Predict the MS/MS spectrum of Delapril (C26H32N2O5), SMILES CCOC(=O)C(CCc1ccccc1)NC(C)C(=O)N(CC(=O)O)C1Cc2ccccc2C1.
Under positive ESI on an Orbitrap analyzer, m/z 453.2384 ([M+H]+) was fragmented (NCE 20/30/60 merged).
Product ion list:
BEGIN PEAKS
234.149 ... 100 = C14H20NO2+
117.070 ... 41 = C9H9+
91.054 ... 22 = C7H7+
130.086 ... 13 = C6H12NO2+
56.049 ... 11 = C3H6N+
102.055 ... 9 = C4H8NO2+
160.112 ... 9 = C11H14N+
134.096 ... 6 = C9H12N+
453.238 ... 5 = C26H33N2O5+
44.049 ... 5 = C2H6N+
45.034 ... 3 = C2H5O+
379.202 ... 3 = C23H27N2O3+
END PEAKS
